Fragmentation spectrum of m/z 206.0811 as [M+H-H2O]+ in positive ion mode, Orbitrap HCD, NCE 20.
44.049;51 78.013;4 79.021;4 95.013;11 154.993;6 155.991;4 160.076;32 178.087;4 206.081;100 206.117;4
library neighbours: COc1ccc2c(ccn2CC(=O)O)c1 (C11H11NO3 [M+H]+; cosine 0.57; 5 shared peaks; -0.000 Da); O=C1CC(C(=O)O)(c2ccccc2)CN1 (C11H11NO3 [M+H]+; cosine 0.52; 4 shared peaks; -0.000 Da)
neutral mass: 223.0845
formula: C11H13NO4
smiles: C1CC(C(=O)O)CCN1C(=O)c1ccco1
